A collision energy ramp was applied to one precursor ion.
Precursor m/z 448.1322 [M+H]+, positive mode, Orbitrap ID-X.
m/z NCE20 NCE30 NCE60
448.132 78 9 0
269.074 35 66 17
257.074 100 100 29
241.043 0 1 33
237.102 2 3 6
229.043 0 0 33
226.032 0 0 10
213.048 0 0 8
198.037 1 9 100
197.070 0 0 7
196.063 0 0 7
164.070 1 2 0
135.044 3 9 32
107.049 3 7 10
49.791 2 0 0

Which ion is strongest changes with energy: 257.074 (C14H13N2OS+) at the low end, 198.037 (C12H8NS+) at the high end.
Q: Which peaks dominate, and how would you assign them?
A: 269.074 C15H13N2OS+; 257.074 C14H13N2OS+; 241.043 C13H9N2OS+; 229.043 C12H9N2OS+; 198.037 C12H8NS+; 135.044 C8H7O2+; 107.049 C7H7O+
Q: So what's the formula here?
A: C24H21N3O4S
Q: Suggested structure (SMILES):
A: CCN1C(=O)c2cccnc2Sc2cc(CNC(=O)C3COc4ccccc4O3)ccc21
